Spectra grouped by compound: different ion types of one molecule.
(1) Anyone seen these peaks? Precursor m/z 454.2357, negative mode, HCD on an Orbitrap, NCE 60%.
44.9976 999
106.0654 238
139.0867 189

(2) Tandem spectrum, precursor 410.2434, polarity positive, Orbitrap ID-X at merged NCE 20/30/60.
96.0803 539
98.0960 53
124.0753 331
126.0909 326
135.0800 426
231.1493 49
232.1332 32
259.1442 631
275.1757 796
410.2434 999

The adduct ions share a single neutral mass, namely 409.2375 from 454.2357 as [M+HCOO]-; 409.2361 from 410.2434 as [M+H]+.
FORMULA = C24H31N3O3
SMILES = COc1ccc(CCNC(=O)C2CCN(CC(=O)Nc3ccc(C)cc3)CC2)cc1
